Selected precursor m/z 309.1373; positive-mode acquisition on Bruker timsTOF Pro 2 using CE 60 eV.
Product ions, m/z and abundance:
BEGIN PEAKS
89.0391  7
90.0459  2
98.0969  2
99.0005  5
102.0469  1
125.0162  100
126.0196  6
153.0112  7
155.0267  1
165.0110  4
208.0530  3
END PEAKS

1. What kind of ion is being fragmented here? [M+H]+
2. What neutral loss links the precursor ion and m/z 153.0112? C8H16N2O
3. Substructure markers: 125.0162 = chlorobenzyl
4. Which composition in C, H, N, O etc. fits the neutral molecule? C16H21ClN2O2
5. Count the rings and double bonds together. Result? 7
6. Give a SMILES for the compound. c12cc(Cl)ccc1OC(C(=O)N1CCCC(CNC)C1)C2
7. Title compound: {[1-(5-chloro-2,3-dihydro-1-benzofuran-2-carbonyl)piperidin-3-yl]methyl}(methyl)amine
